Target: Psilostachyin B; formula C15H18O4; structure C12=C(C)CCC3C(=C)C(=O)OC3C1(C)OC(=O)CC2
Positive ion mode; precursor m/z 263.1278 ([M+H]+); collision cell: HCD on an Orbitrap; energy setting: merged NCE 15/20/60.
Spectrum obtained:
142.0776 | 32 = C11H10+;
175.1119 | 28 = C12H15O+;
199.1118 | 41 = C14H15O+;
203.1067 | 47 = C13H15O2+;
217.1226 | 61 = C14H17O2+;
227.1068 | 36 = C15H15O2+;
245.1173 | 100 = C15H17O3+;
263.1275 | 27 = C15H19O4+
